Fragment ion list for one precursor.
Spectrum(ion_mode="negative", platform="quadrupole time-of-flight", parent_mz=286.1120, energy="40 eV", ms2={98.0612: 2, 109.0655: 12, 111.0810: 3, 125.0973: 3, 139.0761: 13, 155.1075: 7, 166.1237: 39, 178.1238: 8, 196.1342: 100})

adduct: [M-H]-
formula: C13H21NO4S
smiles: O=C(CCC1CCCCO1)NC1(C(=O)O)CCSC1
